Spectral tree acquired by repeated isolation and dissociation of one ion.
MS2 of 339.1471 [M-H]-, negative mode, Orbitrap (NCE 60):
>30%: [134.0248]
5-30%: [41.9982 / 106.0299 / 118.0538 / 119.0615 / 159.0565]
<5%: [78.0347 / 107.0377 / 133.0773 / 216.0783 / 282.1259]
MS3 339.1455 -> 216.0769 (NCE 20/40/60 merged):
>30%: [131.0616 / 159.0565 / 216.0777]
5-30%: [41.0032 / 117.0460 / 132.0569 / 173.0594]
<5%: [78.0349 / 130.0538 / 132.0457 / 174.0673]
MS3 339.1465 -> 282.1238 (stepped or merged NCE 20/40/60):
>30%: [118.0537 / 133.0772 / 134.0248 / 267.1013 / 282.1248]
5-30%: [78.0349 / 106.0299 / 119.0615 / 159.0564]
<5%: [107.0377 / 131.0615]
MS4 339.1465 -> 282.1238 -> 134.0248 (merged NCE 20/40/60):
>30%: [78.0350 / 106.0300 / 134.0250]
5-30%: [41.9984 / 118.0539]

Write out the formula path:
C18H19N4O3- -(C7H9NO)-> C11H10N3O2-
C18H19N4O3- -(C2H3NO)-> C16H16N3O2- -(C9H12N2)-> C7H4NO2-
FORMULA	C18H20N4O3
NAME	2-[2,5-dimethyl-3-(5-methyl-1,3,4-oxadiazol-2-yl)-1H-pyrrol-1-yl]-N-(4-methoxyphenyl)acetamide
SMILES	COc1ccc(NC(=O)Cn2c(C)cc(-c3nnc(C)o3)c2C)cc1
